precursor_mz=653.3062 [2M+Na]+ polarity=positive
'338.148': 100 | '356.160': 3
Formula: C17H21N3O3
Precursor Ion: C34H42N6NaO6+
Fragments: 338.148 C17H21N3NaO3+
Instrument: Bruker timsTOF Pro 2
Collision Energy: 40 eV
Ccs: 266.1
